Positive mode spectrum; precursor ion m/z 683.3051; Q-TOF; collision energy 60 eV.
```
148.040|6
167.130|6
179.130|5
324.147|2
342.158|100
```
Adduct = [2M+H]+
Formula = C17H19N5O3
Groups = amide, benzene ring
Smiles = CC(C)c1nnc2n1CCN(C(=O)Cn1c(=O)oc3ccccc31)C2
